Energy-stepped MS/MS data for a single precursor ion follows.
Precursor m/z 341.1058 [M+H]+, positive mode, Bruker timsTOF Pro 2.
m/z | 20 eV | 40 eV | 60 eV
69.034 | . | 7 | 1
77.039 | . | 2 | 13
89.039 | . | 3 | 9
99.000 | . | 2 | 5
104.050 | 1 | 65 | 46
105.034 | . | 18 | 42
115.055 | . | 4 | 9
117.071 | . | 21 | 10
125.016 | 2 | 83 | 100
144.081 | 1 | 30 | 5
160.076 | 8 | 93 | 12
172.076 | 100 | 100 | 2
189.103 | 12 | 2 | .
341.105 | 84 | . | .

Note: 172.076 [C11H10NO+] is the top peak at low CE, replaced by 125.016 [C7H6Cl+] once the energy is high.
Major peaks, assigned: 189.103 C11H13N2O+; 172.076 C11H10NO+; 160.076 C10H10NO+; 144.081 C10H10N+; 125.016 C7H6Cl+; 104.050 C7H6N+; 77.039 C6H5+. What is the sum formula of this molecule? C19H17ClN2O2. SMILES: O=C(Cc1ccccc1Cl)NCCc1coc(-c2ccccc2)n1.
